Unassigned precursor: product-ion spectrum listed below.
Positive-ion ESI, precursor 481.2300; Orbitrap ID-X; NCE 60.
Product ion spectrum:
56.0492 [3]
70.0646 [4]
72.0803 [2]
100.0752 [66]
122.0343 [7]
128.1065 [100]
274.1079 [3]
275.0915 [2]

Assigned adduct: [M+H]+. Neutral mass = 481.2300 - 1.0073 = 480.2227 Da.
formula_candidates=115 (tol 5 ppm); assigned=C23H28N8O4; error=-1.3 ppm; rdbe=14
Identify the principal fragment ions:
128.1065 C7H14NO+, loss of C16H15N7O3
122.0343 C5H4N3O+, loss of C18H25N5O3
100.0752 C5H10NO+, loss of C18H19N7O3; methylene-morpholinium
70.0646 C4H8N+, loss of C19H21N7O4
Assign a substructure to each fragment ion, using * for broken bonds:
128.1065 *CCCN1CCOCC1
122.0343 *C(=O)c1cnc(N)nc1
100.0752 *CN1CCOCC1
Structure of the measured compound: Copanlisib, C23H28N8O4, COc1c(OCCCN2CCOCC2)ccc2c3n(c(=NC(=O)c4cnc(N)nc4)nc12)CCN3.
Which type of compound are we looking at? Diazanaphthalenes / Benzodiazines
